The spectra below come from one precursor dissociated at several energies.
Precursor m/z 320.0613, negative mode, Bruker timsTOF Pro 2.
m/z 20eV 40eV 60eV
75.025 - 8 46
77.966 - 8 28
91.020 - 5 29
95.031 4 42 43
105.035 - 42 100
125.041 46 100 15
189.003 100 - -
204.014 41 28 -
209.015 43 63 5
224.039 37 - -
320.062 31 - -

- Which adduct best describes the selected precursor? [M-H]-
- Assigned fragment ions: 224.039 C10H10NO3S-, 209.015 C9H7NO3S-, 204.014 C7H7FNO3S-, 189.003 C7H6FO3S-, 125.041 C7H6FO-, 95.031 C6H4F-, 77.966 NO2S-
- What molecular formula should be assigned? C12H16FNO6S
- Structure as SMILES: COCC(C)(NS(=O)(=O)c1cccc(OC)c1F)C(=O)O
